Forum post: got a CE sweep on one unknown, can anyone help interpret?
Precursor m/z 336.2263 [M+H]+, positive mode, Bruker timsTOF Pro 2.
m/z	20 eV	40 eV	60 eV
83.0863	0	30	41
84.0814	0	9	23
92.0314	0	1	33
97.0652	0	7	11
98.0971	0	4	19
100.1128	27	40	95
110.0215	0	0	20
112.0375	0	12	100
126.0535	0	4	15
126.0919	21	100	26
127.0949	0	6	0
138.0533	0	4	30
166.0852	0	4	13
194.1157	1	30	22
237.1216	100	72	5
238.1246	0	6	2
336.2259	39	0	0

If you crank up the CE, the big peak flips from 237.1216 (C10H16F3N2O+) to 112.0375 (C3H5F3N+).
Q: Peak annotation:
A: 237.1216 C10H16F3N2O+, 194.1157 C9H15F3N+, 166.0852 C7H11F3N+, 138.0533 C5H7F3N+, 126.0919 C7H12NO+, 126.0535 C4H7F3N+, 112.0375 C3H5F3N+, 110.0215 C3H3F3N+
Q: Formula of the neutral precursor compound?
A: C16H28F3N3O
Q: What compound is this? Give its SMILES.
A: CC1CCN(C(=O)NCCC2CCN(CC(F)(F)F)CC2)CC1
